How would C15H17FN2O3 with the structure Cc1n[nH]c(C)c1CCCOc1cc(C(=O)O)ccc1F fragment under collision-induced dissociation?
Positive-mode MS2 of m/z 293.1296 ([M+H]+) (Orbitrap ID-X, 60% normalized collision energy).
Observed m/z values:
139.019:1.00 C7H4FO2+,109.076:0.86 C6H9N2+,69.057:0.75,110.084:0.22 C6H10N2+,139.030:0.21,137.107:0.18 C8H13N2+,68.049:0.11,83.029:0.07 C5H4F+
